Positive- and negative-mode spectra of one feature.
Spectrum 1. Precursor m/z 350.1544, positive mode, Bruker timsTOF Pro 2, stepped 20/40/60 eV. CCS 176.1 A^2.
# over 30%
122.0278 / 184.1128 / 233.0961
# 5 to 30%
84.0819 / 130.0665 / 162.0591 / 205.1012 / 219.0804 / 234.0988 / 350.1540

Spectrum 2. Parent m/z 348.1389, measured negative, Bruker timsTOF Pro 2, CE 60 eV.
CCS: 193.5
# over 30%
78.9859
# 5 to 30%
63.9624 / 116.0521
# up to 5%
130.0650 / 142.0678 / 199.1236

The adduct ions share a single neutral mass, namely 349.1471 from 350.1544 as [M+H]+; 349.1462 from 348.1389 as [M-H]-.
{"formula": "C17H23N3O3S", "fragments": "from the [M-H]- precursor, 130.0650 C9H8N-; 116.0521 C8H6N-; 78.9859 CH3O2S-; 63.9624 O2S-", "smiles": "CN(CC(=O)N1CCCCC1c1cc2ccccc2[nH]1)S(C)(=O)=O"}
